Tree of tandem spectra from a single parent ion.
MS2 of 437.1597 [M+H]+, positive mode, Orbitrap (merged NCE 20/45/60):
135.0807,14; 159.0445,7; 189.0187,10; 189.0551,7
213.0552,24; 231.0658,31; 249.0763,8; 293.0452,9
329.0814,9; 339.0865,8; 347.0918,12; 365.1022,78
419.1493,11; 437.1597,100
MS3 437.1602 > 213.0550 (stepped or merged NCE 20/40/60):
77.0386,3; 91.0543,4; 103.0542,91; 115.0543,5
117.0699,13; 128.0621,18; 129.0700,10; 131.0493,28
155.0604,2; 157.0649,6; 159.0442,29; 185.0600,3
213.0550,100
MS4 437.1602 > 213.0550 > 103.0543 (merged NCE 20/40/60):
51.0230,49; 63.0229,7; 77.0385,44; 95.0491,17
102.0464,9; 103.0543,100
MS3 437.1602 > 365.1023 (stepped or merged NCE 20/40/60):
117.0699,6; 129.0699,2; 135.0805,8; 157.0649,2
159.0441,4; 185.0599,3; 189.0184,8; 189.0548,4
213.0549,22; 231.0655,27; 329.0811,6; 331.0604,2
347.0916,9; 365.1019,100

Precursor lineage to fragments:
C25H25O7+ -(C12H16O4)-> C13H9O3+
C25H25O7+ -(C4H8O)-> C21H17O6+
formula	C25H24O7
class	Isoflavans
np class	Shikimates and Phenylpropanoids / Isoflavonoids / Coumaronochromones
name	Erysenegalensein J
smiles	CC(C)=CCc1c2c(c(O)c3c1OC1Oc4cc(O)ccc4C1(O)C3=O)C=CC(C)(C)O2
